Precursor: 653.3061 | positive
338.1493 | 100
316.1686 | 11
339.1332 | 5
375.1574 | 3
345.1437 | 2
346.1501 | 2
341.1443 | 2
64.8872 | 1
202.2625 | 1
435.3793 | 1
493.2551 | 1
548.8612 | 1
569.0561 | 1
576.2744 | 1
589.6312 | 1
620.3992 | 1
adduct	[2M+Na]+
neutral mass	315.1583
formula	C17H21N3O3
instrument	Bruker timsTOF Pro 2
collision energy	20 eV
ccs	240.8
